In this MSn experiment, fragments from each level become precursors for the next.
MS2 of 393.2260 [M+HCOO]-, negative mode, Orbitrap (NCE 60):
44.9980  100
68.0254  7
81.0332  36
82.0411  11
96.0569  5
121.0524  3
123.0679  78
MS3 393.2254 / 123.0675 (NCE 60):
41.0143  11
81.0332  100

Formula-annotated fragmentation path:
C18H29N6O4-, minus C13H22N2O4 gives C5H7N4-
1. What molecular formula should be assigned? C17H28N6O2
2. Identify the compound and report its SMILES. O=C(NCC1(N2CCOCC2)CCCCC1)N1CCn2cnnc2C1
